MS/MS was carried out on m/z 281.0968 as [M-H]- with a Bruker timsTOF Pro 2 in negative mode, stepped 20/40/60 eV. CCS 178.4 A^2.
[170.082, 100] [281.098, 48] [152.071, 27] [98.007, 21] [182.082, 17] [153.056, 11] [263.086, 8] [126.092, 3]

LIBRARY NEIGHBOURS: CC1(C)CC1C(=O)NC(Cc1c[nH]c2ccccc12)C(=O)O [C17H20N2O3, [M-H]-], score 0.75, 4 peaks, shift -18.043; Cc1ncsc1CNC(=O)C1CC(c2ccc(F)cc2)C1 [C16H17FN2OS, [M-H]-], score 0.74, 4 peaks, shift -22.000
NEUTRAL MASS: 282.1038
CANDIDATE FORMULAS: C13H18N2O3S (+0.9 ppm), C12H23ClO3S (-5.6 ppm), C10H17ClF2N4O (-6.4 ppm), C13H18F4S (-8.7 ppm), C13H15FN2O4 (+8.8 ppm); 32 CHNOPSFCl formulas within 10 ppm
FORMULA: C13H18N2O3S
SMILES: O=C(O)C1CCC(C(=O)NCCc2nccs2)CC1
